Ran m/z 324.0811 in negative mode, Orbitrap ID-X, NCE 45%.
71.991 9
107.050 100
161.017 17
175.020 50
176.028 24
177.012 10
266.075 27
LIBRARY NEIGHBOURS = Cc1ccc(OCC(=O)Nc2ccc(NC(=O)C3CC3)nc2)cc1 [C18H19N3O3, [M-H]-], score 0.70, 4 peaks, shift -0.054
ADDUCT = [M-H]-
FORMULA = C17H15N3O2S
PRECURSOR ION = C17H14N3O2S-
GROUPS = amide, benzene ring, pyridine, thiazole
SMILES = Cc1ccccc1OCC(=O)Nc1nc(-c2ccncc2)cs1
